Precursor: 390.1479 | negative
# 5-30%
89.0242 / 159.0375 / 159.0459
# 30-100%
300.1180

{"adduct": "[M+CH3COO]-", "neutral_mass": "331.1332", "formula": "C17H18FN3O3", "smiles": "COCc1ncc2c(n1)CCN(C(C(=O)O)c1ccccc1F)C2", "instrument": "Bruker timsTOF Pro 2", "collision_energy": "20 eV", "ccs": "194.4"}
